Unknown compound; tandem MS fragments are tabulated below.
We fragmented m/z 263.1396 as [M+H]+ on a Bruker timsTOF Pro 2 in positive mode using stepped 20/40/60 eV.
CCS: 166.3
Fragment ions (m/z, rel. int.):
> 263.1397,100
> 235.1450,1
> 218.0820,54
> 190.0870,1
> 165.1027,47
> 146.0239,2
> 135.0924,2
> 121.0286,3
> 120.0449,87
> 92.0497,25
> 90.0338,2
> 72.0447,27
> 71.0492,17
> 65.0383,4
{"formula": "C14H18N2O3", "name": "N-[4-(dimethylcarbamoyl)phenyl]oxolane-2-carboxamide", "smiles": "C1CCC(C(=O)Nc2ccc(C(=O)N(C)C)cc2)O1"}
